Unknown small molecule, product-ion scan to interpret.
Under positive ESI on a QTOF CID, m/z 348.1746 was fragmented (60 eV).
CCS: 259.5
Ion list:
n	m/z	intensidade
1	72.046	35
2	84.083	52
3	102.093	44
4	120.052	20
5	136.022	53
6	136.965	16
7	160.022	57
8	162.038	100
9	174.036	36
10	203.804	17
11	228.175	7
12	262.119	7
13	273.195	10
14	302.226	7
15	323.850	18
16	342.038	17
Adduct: [M+H]+
Precursor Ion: C18H26N3O2S+
Formula: C18H25N3O2S
Rdbe: 8
Smiles: CC(C#N)CSc1ccccc1NC(=O)CCNC(=O)C(C)(C)C
